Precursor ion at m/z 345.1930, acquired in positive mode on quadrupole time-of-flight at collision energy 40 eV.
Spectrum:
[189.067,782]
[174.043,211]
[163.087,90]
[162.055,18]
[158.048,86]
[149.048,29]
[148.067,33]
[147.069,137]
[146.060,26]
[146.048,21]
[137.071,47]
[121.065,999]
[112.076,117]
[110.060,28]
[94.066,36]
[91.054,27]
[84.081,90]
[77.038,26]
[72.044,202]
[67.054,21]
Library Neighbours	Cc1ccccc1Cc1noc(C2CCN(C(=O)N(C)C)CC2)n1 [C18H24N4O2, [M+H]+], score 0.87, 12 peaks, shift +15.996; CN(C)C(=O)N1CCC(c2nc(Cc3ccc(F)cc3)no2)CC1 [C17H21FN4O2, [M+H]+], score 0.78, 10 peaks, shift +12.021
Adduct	[M+H]+
Neutral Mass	344.1848
Formula	C18H24N4O3
Fragments	189.067 C10H9N2O2+; 174.043 C9H6N2O2+; 121.065 C8H9O+
Diagnostic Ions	121.065 = methoxybenzyl; 84.081 = tetrahydropyridinium (piperidine type)
Smiles	COc1ccc(Cc2noc(C3CCN(C(=O)N(C)C)CC3)n2)cc1
